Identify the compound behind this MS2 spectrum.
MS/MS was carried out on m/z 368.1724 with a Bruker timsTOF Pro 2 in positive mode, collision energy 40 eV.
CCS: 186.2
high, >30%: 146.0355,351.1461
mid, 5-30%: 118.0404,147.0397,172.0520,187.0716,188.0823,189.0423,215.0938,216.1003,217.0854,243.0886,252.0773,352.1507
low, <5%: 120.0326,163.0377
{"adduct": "[M+H]+", "formula": "C19H21N5O3", "groups": "amide, benzene ring, pyrazole, pyrimidine", "smiles": "CCC(CNC(=O)c1ccnc2c(C(N)=O)cnn12)Oc1cccc(C)c1"}
